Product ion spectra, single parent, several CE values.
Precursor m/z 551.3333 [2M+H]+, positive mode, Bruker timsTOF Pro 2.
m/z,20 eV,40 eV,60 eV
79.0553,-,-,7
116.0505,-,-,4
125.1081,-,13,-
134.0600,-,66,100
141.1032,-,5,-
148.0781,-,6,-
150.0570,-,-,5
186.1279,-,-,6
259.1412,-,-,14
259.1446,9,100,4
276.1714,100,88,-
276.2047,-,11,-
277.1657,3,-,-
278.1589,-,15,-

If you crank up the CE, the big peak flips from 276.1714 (C15H22N3O2+) to 134.0600 (C8H8NO+).
- Molecular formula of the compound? C15H21N3O2
- Can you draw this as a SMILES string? NCc1ccc(C(=O)N2CCCC(CC(N)=O)C2)cc1
